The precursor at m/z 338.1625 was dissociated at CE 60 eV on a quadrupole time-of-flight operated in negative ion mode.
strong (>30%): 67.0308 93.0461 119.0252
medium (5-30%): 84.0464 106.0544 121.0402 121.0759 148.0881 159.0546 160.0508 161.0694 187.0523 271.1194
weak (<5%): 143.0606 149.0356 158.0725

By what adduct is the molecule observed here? [M-H]-. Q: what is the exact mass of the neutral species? 339.1695. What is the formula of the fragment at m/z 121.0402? C6H5N2O-. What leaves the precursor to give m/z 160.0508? C10H14N2O. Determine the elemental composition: C18H21N5O2. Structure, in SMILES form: O=C(Nc1cc(C(=O)N2CCC(n3ccnc3)CC2)ccn1)C1CC1.
